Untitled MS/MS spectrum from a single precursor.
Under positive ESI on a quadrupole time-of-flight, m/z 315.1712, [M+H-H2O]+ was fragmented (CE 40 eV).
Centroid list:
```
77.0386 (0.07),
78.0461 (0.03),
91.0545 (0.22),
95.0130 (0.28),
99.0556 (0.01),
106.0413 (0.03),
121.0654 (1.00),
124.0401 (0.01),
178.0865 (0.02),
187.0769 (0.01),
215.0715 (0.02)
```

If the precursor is [M+H-H2O]+, then M = 315.1712 + 17.0033 = 332.1745 Da.
Of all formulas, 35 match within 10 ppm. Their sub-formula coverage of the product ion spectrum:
C11H24N8O2S +0.6 ppm, 100%
C15H25FN2O5 -0.8 ppm, 100%
C18H24N2O4 +2.7 ppm, 100%
C13H25ClN6O2 +5.2 ppm, 100%
Equal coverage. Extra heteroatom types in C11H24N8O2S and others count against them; C18H24N2O4 stands (+2.7 ppm, RDBE 8).
Candidate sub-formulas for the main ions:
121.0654 C8H9O+, loss of C10H14N2O2
95.0130 C5H3O2+, loss of C13H20N2O
91.0545 C7H7+, loss of C11H16N2O3; benzyl/tropylium
77.0386 C6H5+, loss of C12H18N2O3; phenyl
Product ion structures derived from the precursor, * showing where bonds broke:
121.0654 *c1ccc2c(c1)CCO2
Compound: O=C(C1COCCO1)N1CCN(Cc2ccc3c(c2)CCO3)CC1; Formula: C18H24N2O4
